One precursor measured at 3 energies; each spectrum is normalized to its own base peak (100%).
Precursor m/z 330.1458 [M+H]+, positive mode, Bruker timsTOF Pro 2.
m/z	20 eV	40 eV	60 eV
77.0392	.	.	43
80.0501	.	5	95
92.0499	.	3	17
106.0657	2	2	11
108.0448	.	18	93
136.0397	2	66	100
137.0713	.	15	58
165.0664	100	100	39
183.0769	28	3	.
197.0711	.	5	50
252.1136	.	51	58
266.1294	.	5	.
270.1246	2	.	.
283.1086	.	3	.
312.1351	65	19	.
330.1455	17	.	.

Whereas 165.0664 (C8H9N2O2+) is the most intense fragment under gentle conditions, 136.0397 (C7H6NO2+) prevails under harsh ones.
Fragments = 312.1351 C17H18N3O3+, 252.1136 C15H14N3O+, 165.0664 C8H9N2O2+, 137.0713 C7H9N2O+, 136.0397 C7H6NO2+, 108.0448 C6H6NO+, 106.0657 C7H8N+, 92.0499 C6H6N+
Formula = C17H19N3O4
Smiles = Cc1nn(C)c(=O)c(C(=O)Nc2ccc(CCC(=O)O)cc2)c1C
